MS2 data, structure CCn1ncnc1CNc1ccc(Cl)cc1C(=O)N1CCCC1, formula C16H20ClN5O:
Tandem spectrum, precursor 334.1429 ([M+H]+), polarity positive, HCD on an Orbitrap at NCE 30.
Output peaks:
70.0650 : 3 [C4H8N+]
72.0806 : 8 [C4H10N+]
84.0806 : 3
98.0711 : 4 [C4H8N3+]
166.0055 : 5 [C8H5ClNO+]
168.0210 : 22 [C8H7ClNO+]
184.0160 : 2
235.0382 : 3 [C10H8ClN4O+]
237.0789 : 14 [C12H14ClN2O+]
263.0694 : 100 [C12H12ClN4O+]
